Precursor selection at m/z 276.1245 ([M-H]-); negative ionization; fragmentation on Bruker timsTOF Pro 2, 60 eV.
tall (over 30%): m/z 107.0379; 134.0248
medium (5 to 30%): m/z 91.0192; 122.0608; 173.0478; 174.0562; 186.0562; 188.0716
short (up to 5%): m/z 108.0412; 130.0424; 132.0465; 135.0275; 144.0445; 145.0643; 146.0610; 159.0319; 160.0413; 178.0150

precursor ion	C15H18NO4-
fragments	134.0248 C7H4NO2-; 122.0608 C7H8NO-; 107.0379 C6H5NO-
formula	C15H19NO4
smiles	CCC1(C(=O)Nc2ccc(C(=O)O)c(OC)c2)CCC1
